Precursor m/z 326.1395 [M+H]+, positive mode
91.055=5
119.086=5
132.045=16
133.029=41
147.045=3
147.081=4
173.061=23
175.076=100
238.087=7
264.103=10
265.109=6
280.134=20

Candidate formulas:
C19H19NO4 (+2.5 ppm), C9H20FN7O3S (-3.1 ppm), C13H21F2NO6 (-4.5 ppm), C14H28ClNOS2 (+6.6 ppm), C20H20FNS (+6.7 ppm); 44 CHNOPSFCl formulas within 10 ppm
From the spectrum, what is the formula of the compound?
C19H19NO4
Peak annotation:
175.076 C11H11O2+, 173.061 C11H9O2+, 133.029 C8H5O2+
Output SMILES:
CC1(C)COc2c(C(=O)Nc3cccc(CC(=O)O)c3)cccc21
Which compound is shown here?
2-[3-(3,3-dimethyl-2,3-dihydro-1-benzofuran-7-amido)phenyl]acetic acid
Which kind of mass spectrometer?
Bruker timsTOF Pro 2
CE:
40 eV
CCS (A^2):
180.1
